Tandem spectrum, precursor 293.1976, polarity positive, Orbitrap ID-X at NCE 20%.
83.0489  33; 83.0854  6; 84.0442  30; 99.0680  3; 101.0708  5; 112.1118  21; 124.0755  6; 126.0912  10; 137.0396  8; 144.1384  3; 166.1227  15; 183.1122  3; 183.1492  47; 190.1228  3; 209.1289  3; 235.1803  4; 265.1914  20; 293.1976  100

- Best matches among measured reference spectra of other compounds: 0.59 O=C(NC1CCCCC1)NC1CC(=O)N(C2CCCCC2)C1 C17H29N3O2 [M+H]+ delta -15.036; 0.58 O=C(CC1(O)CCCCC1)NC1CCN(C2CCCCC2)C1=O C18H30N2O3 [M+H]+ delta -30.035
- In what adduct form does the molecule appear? [M+H]+
- Neutral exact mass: 292.1899
- Anyone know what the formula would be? C15H24N4O2
- Can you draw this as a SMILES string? O=C1C(n2cc(CCCO)nn2)CCN1C1CCCCC1
